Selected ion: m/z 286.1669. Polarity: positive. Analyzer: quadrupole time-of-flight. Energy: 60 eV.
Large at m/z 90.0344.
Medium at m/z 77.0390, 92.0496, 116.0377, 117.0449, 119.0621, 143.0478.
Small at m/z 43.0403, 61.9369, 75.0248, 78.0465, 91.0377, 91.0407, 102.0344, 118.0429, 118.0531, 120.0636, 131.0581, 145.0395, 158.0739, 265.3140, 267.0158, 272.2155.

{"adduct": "[M+H]+", "neutral_mass": "285.1590", "fragments": "92.0496 C6H6N+; 77.0390 C6H5+; 75.0248 C6H3+", "formula": "C15H19N5O", "rdbe": "9", "groups": "amide; benzene ring", "smiles": "CN(C(=O)c1cccc(-n2cnnn2)c1)C1CCCCC1"}
